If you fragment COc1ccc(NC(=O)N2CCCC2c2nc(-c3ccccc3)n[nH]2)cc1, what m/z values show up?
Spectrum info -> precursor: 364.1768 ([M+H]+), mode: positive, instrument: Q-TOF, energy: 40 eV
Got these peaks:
**Dominant** 146.0720 [C8H8N3+], 198.1034 [C12H12N3+], 241.1095 [C13H13N4O+]
**Intermediate** 185.0961, 196.0881 [C12H10N3+], 215.1297 [C12H15N4+]
**Minor** 70.0657 [C4H8N+], 95.0608 [C5H7N2+], 104.0499 [C7H6N+], 119.0616 [C7H7N2+], 159.0804, 184.0878 [C11H10N3+]
CCS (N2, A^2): 192.1
